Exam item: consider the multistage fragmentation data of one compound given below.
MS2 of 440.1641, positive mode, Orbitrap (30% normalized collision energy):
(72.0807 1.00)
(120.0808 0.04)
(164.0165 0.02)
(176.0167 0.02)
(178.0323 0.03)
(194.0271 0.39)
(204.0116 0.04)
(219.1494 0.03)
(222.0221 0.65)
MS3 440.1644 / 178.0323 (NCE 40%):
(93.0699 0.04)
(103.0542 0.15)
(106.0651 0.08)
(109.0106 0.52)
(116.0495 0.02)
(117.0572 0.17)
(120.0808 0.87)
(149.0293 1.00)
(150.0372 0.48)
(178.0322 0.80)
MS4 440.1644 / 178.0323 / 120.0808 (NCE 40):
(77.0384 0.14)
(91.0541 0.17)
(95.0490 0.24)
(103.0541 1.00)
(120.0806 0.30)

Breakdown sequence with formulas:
C23H26N3O4S+, minus C14H18N2O3 gives C9H8NOS+
What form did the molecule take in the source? [M+H]+
Which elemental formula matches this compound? C23H25N3O4S
Deduced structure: O=C(NC(Cc1ccccc1)C(=O)N1CCCC1)C(O)C(O)c1nc2ccccc2s1
